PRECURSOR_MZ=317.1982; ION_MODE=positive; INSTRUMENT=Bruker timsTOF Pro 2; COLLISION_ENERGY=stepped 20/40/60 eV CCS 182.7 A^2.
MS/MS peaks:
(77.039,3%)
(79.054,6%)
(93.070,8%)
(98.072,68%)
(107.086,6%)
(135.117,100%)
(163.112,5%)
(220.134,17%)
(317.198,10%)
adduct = [M+H]+
fragments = 220.134 C13H18NO2+, 135.117 C10H15+, 107.086 C8H11+, 98.072 C4H8N3+, 93.070 C7H9+
formula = C17H24N4O2
smiles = C12CC3CC(C1)CC(C(=O)NCC(=O)Nc1ccn(C)n1)(C3)C2
